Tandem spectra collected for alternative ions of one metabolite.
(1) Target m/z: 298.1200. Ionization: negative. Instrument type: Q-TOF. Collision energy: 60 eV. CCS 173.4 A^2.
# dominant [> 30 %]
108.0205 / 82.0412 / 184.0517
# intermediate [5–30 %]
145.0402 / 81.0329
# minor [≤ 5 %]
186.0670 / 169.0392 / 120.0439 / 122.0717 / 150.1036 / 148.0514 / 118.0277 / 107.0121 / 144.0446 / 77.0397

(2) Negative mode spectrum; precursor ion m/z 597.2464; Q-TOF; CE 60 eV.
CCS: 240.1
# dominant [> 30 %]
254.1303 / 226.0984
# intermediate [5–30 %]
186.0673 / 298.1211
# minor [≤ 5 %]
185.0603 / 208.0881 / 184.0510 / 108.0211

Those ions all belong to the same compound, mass 299.1273 from 298.1200 as [M-H]-, 299.1268 from 597.2464 as [2M-H]-.
1. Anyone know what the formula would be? C16H17N3O3
2. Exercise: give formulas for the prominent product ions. from the [2M-H]- precursor, 298.1211 C16H16N3O3-, 254.1303 C15H16N3O-, 226.0984 C13H12N3O-, 186.0673 C10H8N3O-
3. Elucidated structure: O=C(O)c1cccc(C(=O)Nc2ccnn2CC2CCC2)c1
